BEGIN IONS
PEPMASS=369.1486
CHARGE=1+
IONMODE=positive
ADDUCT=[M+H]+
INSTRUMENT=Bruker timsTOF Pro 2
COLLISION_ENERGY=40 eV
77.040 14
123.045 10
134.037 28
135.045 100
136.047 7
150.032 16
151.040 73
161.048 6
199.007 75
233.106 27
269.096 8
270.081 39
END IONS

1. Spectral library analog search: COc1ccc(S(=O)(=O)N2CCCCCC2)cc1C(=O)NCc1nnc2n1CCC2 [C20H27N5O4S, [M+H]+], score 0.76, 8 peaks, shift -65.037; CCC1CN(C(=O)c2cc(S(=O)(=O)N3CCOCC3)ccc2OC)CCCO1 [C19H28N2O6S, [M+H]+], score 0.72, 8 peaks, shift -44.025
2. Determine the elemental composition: C17H24N2O5S
3. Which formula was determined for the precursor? C17H25N2O5S+
4. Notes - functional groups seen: amide; methoxy; sulfonamide; benzene ring; morpholine
5. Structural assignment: CCN(CC)S(=O)(=O)c1ccc(OC)c(C(=O)N2C3COCC2C3)c1
